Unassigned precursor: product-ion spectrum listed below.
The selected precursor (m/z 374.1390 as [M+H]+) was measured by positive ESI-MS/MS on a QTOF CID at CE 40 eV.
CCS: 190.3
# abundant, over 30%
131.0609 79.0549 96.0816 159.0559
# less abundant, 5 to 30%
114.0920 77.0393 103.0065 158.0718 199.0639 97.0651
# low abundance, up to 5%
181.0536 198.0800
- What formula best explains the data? C18H20ClN5O2
- SMILES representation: C1C(Cn2cc(Cl)cn2)CC(NC(=O)Cc2n[nH]c3ccccc23)C1O
